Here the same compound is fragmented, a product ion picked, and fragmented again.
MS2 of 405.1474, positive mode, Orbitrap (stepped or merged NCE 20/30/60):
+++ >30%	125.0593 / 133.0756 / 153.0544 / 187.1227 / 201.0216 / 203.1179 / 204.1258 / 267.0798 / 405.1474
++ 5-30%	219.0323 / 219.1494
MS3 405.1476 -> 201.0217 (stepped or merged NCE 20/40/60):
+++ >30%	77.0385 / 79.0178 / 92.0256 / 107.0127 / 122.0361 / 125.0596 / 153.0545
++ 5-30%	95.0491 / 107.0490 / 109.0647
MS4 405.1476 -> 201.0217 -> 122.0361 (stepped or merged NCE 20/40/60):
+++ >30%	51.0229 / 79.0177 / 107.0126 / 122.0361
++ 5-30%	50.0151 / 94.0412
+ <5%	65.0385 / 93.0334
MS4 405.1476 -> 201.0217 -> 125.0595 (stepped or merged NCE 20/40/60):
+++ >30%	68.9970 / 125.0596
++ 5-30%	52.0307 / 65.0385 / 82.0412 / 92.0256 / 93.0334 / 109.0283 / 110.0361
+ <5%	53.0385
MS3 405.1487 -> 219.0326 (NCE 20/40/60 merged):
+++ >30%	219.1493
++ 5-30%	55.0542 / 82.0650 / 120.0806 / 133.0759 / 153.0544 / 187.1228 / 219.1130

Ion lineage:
C20H25N2O5S+ -(C12H16N2O)-> C8H9O4S+ -(CH3O2S)-> C7H6O2+
C20H25N2O5S+ -(C12H16N2O)-> C8H9O4S+ -(CO2S)-> C7H9O2+
Adduct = [M+H]+
Formula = C20H24N2O5S
Smiles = COc1ccc(S(=O)(=O)Nc2ccc(C)c(N3CCCCC3=O)c2)c(OC)c1
